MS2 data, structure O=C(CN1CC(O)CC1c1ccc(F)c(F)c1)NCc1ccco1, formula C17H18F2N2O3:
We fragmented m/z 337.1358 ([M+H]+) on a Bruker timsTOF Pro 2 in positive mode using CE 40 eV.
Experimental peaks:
81.0342 100
91.0548 3
127.0359 42
147.0610 3
153.0510 3
165.0514 19
167.0671 16
177.0516 4
182.0784 3
194.0783 23
212.0888 13
CCS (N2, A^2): 177.4
